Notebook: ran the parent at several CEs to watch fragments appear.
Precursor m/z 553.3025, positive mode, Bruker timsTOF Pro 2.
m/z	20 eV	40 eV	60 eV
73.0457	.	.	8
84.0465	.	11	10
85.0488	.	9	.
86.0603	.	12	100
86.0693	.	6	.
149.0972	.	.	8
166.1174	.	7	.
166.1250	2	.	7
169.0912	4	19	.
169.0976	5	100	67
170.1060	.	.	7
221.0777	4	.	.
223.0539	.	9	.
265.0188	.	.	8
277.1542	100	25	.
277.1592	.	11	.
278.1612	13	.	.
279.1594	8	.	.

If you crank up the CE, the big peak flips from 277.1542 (C15H21N2O3+) to 86.0603 (C4H8NO+).
1. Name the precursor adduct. [2M+H]+
2. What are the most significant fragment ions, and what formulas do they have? 277.1542 C15H21N2O3+; 169.0976 C8H13N2O2+; 86.0603 C4H8NO+
3. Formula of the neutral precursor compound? C15H20N2O3
4. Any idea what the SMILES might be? Cc1ccccc1OCC(C)NC(=O)C1CCC(=O)N1
